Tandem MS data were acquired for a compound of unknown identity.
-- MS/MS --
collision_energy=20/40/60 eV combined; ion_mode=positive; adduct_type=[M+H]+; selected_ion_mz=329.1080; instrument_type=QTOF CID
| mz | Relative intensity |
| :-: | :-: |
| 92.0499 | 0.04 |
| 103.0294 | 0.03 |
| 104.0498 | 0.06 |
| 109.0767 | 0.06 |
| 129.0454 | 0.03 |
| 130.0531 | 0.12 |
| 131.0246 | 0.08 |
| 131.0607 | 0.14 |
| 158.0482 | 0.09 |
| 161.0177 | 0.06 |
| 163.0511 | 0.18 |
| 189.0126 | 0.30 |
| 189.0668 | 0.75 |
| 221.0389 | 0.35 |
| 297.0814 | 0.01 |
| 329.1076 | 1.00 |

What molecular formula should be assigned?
C16H16N4O2S
Translate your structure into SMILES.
COC(=O)c1cccn2cc(CSc3nccn3C3CC3)nc12
